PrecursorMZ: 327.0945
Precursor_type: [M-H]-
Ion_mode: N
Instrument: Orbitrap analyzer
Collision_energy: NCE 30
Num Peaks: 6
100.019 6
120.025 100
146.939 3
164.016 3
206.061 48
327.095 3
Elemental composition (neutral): C21H13FN2O. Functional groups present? amide, nitrile, benzene ring, aryl fluoride. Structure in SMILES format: N#Cc1ccc(C(=O)Nc2ccc3c(c2)Cc2ccccc2-3)c(F)c1.
